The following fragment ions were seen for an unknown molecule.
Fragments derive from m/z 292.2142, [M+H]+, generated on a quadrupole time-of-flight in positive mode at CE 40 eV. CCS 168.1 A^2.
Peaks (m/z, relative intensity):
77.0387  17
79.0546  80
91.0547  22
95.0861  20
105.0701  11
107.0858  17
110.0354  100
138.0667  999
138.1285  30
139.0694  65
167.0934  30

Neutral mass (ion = [M+H]+): 292.2142 - 1.0073 = 291.2069 Da.
Filtering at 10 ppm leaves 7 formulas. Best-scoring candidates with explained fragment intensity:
C12H26FN5O2 -0.4 ppm, 4%
C13H30N3O2P -2.2 ppm, 4%
C15H25N5O +3.5 ppm, 95%
C12H29N5OS -8.1 ppm, 4%
We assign C15H25N5O, which fits the MS/MS peaks best (+3.5 ppm; RDBE = 6).
Main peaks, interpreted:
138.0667 C6H8N3O+, loss of C9H18N2
110.0354 C4H4N3O+, loss of C11H22N2
79.0546 C6H7+, loss of C9H19N5O
The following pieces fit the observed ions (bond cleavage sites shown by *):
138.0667 *C(=O)c1nn(CC)nc1C
110.0354 *C(=O)c1nn(*)nc1C
The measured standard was 8-(2-ethyl-5-methyl-2H-1,2,3-triazole-4-carbonyl)-1-methyl-1,8-diazaspiro[4.5]decane (C15H25N5O), SMILES CCn1nc(C)c(C(=O)N2CCC3(CCCN3C)CC2)n1.
